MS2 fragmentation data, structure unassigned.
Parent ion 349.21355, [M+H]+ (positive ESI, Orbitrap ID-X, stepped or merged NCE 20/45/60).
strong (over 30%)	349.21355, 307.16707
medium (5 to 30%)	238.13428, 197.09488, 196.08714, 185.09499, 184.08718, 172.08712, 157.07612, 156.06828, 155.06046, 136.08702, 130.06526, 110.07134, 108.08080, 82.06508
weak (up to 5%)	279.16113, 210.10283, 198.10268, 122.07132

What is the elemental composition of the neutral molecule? C20H24N6
Annotation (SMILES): CC(C)n1cnnc1C1CCN(c2ccnc(-c3ccccc3)n2)CC1
